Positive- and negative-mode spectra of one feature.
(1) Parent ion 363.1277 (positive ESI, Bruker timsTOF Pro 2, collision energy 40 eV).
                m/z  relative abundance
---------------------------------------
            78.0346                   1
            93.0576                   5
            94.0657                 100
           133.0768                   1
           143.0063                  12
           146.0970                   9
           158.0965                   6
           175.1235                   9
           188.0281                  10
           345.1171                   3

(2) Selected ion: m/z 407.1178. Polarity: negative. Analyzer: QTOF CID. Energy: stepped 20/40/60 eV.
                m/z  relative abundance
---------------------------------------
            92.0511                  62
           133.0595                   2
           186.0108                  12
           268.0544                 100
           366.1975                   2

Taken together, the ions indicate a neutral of 362.1204 from 363.1277 as [M+H]+; 362.1196 from 407.1178 as [M+HCOO]-.
Composition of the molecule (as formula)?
C19H20ClFN2O2
Q: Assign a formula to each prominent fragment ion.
from the [M+H]+ precursor, 188.0281 C8H8ClFNO+, 175.1235 C11H15N2+, 146.0970 C10H12N+, 143.0063 C7H5ClF+, 94.0657 C6H8N+
Proposed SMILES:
C(=O)(Cc1ccc(F)cc1Cl)N1CCC(O)(Cc2ccncc2)CC1
